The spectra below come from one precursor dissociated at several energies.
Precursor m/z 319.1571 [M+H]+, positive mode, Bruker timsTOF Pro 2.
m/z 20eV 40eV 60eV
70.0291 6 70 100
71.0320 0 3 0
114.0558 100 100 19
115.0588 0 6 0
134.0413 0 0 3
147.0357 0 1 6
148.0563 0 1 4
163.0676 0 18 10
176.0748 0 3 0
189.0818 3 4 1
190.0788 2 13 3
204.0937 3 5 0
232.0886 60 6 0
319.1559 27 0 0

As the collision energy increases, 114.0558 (C5H8NO2+) gives way to 70.0291 (C3H4NO+) as the dominant ion.
Q: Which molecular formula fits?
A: C16H19FN4O2
Q: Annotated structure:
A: c1(N2CCN(C(=O)N3CCOCC3)CC2)cccc(F)c1C#N
